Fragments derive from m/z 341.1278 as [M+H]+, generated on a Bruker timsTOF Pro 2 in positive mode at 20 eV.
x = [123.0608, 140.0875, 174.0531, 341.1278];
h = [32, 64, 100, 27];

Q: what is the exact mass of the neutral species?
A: 340.1199
Q: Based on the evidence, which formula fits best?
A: C17H16F4N2O
Q: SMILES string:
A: Fc1ccc(CCNC(=O)CNc2cccc(C(F)(F)F)c2)cc1
